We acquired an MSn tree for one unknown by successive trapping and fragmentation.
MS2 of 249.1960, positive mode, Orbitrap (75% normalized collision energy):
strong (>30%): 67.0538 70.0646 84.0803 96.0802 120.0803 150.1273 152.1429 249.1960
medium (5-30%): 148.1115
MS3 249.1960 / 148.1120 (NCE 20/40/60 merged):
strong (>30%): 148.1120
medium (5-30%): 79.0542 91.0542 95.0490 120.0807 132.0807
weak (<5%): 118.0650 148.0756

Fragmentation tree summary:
C15H25N2O+, minus C5H11NO gives C10H14N+
Adduct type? [M+H]+
Identify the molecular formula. C15H24N2O
Chemotaxonomic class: Alkaloids and derivatives > Lupin alkaloids > Matrine alkaloids
What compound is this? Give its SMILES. O=C1CCCC2C3CCCN4CCCC(CN12)C34
Identity: Sophoridine
Exam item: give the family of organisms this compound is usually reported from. Fabaceae
